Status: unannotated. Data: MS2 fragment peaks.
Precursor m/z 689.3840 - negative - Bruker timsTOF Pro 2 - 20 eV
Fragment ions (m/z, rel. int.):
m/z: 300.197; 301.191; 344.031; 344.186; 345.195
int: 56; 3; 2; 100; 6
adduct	[2M-H]-
formula	C20H27NO4
smiles	CC1CCC(CCC(=O)N2CCC(C(=O)O)(c3ccccc3)CC2)O1
